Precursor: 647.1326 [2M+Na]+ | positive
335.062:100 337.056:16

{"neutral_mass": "312.0715", "formula": "C12H16N4O2S2", "instrument": "Bruker timsTOF Pro 2", "collision_energy": "20 eV", "ccs": "251.4"}
